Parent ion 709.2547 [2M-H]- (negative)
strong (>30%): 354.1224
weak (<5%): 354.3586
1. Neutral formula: C17H17F4N3O
2. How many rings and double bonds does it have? 9
3. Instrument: Bruker timsTOF Pro 2
4. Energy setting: 20 eV
5. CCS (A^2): 249.1
